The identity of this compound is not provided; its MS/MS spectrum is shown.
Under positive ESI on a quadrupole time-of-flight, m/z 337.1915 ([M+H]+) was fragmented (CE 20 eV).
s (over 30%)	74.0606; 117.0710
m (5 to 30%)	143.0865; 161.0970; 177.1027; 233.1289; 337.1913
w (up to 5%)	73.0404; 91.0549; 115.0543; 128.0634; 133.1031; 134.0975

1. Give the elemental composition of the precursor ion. C21H25N2O2+
2. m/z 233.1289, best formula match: C13H17N2O2+
3. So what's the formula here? C21H24N2O2
4. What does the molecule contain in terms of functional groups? urea; benzene ring
5. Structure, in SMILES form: O=C(NCC1Cc2ccccc21)NC1CCOC(c2ccccc2)C1
6. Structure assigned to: 3-({bicyclo[4.2.0]octa-1,3,5-trien-7-yl}methyl)-1-(2-phenyloxan-4-yl)urea
